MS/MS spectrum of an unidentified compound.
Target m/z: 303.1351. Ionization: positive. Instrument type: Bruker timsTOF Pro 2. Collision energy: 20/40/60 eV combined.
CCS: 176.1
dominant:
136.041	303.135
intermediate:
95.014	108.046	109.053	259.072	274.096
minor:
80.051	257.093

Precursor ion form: [M+H]+. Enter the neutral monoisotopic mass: 302.1267. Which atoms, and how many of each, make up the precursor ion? C16H19N2O4+. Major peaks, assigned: 274.096 C14H14N2O4+, 259.072 C13H11N2O4+, 136.041 C7H6NO2+, 109.053 C6H7NO+, 108.046 C6H6NO+. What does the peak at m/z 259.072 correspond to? C13H11N2O4+. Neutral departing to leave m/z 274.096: C2H5. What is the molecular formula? C16H18N2O4. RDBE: 9. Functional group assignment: amide, methoxy, benzene ring, pyridine. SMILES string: CCOc1ccc(OC)cc1NC(=O)c1ccc(=O)n(C)c1.
